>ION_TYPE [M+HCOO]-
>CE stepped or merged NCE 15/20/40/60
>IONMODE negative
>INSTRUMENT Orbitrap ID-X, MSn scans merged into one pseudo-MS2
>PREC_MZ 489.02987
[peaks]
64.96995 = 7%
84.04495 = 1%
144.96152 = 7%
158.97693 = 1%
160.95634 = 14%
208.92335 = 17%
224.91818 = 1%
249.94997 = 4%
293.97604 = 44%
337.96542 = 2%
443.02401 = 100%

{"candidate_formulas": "C17H24Cl2FO2PS2 (+0.1 ppm), C16H12Cl2F2N6O3 (+0.2 ppm), C18H18Cl2N2O5S (+0.7 ppm), C11H9ClF4N8O5 (-0.9 ppm), C13H8F4N10S2 (+1.3 ppm); 190 CHNOPSFCl formulas within 5 ppm", "formula": "C18H18Cl2N2O5S", "smiles": "COc1ccc(NC(=O)c2cc(S(=O)(=O)N3CCOCC3)c(Cl)cc2Cl)cc1"}
